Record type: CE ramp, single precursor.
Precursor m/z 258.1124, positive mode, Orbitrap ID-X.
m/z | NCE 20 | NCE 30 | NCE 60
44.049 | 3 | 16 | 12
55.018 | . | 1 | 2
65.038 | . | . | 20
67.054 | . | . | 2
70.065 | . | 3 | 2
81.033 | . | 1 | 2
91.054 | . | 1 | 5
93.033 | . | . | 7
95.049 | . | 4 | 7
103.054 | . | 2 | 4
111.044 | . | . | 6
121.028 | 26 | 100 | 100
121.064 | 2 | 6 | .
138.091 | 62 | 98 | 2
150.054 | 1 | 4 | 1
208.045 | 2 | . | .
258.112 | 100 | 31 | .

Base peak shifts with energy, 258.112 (C15H16NO3+) first, then 121.028 (C7H5O2+) at the top of the ramp.
{"adduct": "[M+H]+", "formula": "C15H15NO3", "smiles": "O=C(c1ccccc1O)N1CCC(c2ccco2)C1"}
